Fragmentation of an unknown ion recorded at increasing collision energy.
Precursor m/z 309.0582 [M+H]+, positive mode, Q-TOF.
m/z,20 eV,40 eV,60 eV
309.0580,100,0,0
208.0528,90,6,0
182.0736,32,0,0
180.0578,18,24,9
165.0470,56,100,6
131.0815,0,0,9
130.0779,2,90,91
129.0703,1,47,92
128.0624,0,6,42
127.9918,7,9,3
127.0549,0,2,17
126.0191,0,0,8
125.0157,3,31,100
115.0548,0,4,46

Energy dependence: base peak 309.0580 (C13H14ClN4OS+) at low CE -> 125.0157 (C7H6Cl+) at high CE.
Question: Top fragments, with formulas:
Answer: 208.0528 C11H11ClNO+, 182.0736 C10H13ClN+, 180.0578 C10H11ClN+, 165.0470 C10H10Cl+, 130.0779 C10H10+, 129.0703 C10H9+, 128.0624 C10H8+, 127.0549 C10H7+
Question: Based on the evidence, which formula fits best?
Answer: C13H13ClN4OS
Question: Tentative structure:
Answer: O=C(Nc1cnns1)N1CCCC1c1ccccc1Cl
